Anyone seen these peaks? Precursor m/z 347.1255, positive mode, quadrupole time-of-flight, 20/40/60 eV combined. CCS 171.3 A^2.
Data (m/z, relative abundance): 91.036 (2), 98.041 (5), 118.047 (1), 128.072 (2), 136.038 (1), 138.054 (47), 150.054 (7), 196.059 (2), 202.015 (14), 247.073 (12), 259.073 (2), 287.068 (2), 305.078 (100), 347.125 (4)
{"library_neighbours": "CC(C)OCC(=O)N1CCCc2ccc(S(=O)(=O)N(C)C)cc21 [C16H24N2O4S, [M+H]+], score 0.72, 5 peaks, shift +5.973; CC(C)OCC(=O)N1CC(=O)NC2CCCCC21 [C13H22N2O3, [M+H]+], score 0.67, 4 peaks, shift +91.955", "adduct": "[M+H]+", "formula": "C12H21F3N2O4S", "rdbe": "2", "smiles": "CC(C)OCC(=O)N1CC(C(F)(F)F)C(S(=O)(=O)N(C)C)C1", "name": "(3S,4S)-N,N-dimethyl-1-[2-(propan-2-yloxy)acetyl]-4-(trifluoromethyl)pyrrolidine-3-sulfonamide"}
